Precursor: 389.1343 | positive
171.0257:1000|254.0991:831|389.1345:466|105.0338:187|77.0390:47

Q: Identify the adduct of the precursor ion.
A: [M+H]+
Q: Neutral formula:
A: C17H22F2N2O4S
Q: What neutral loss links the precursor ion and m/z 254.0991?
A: C4H9NO2S
Q: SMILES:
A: O=S1(=O)CCN(C2CCN(Cc3cccc4c3OC(F)(F)O4)CC2)CC1
Q: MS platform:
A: Bruker timsTOF Pro 2
Q: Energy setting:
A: 20/40/60 eV combined
Q: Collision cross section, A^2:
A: 182.8
